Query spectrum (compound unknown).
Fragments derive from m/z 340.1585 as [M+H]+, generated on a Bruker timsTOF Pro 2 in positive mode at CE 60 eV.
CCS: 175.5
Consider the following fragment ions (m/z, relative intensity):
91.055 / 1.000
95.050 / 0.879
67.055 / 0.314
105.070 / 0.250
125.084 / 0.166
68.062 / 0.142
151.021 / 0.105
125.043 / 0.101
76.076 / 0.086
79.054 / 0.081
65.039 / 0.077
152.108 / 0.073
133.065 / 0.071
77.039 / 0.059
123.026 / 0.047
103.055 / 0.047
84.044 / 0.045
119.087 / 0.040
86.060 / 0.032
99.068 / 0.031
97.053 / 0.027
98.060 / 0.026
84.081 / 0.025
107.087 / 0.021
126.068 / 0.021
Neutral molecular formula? C17H25NO4S. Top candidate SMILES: Cc1ccc(C)c(S(=O)(=O)C2(C(=O)NCCCO)CCCC2)c1.
